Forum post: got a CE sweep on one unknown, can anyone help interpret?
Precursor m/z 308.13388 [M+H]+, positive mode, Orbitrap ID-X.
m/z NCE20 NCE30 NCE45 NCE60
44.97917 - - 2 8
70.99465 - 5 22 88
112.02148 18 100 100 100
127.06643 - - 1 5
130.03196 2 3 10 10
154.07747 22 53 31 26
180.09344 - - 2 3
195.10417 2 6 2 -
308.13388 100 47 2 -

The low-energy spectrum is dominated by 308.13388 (C14H19FN5S+), the high-energy spectrum by 112.02148 (C5H6NS+).
Question: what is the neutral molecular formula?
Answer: C14H18FN5S
Question: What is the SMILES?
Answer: Cc1nc(CN2CCN(c3ncnc(C)c3F)CC2)cs1
